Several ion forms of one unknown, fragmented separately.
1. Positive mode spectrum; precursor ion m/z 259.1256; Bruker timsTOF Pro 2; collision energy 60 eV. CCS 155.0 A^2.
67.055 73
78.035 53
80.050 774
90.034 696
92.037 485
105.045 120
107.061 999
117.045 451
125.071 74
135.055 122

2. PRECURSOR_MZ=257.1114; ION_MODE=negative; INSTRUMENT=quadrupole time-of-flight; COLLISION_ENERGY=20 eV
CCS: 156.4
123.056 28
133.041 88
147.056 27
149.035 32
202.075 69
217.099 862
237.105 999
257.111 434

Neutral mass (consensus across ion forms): 258.1183 from 259.1256 as [M+H]+; 258.1187 from 257.1114 as [M-H]-
Formula	C12H16F2N2O2
Fragments	from the [M+H]+ precursor, 135.055 C7H7N2O+; 117.045 C7H5N2+; 107.061 C6H7N2+; 92.037 C5H4N2+; 80.050 C5H6N+
Name	4,4-difluoro-N-(2-hydroxy-6-methylpyridin-3-yl)-2,2-dimethylbutanamide
Smiles	Cc1ccc(NC(=O)C(C)(C)CC(F)F)c(O)n1
